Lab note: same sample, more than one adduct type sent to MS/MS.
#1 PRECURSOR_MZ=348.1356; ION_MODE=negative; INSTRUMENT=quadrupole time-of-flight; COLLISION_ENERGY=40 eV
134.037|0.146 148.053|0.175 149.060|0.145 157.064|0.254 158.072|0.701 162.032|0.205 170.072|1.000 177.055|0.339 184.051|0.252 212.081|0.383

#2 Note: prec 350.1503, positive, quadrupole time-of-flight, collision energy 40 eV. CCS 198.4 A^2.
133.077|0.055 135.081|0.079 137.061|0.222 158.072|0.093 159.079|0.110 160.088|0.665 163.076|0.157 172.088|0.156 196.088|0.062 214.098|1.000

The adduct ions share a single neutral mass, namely 349.1429 from 348.1356 as [M-H]-; 349.1430 from 350.1503 as [M+H]+.
formula: C20H19N3O3
fragments: from the [M-H]- precursor, 212.081 C12H10N3O-; 177.055 C10H9O3-; 170.072 C10H8N3-; 158.072 C9H8N3-; 157.064 C11H9O-
smiles: COc1ccc2c(c1)OCC(C(=O)Nc1ccc(-c3c[nH]cn3)cc1)C2
